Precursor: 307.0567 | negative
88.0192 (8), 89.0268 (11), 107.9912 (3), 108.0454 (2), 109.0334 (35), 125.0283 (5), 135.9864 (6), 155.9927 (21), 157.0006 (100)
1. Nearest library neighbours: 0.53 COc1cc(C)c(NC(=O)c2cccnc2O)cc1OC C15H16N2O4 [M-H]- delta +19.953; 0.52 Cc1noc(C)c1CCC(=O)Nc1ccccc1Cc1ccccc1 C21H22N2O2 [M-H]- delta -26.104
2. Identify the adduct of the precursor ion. [M-H]-
3. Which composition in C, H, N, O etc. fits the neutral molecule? C14H13FN2O3S
4. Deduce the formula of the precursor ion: C14H12FN2O3S-
5. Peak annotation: 157.0006 C6H4FNOS-; 155.9927 C6H3FNOS-; 135.9864 C6H2NOS-; 89.0268 C6H3N-; 88.0192 C6H2N-
6. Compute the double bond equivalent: 9
7. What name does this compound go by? N-(3-fluoro-4-methanesulfinylphenyl)-6-methyl-4-oxo-1,4-dihydropyridine-3-carboxamide
8. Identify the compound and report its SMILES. Cc1cc(=O)c(C(=O)Nc2ccc(S(C)=O)c(F)c2)c[nH]1
9. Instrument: Bruker timsTOF Pro 2
10. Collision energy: 60 eV
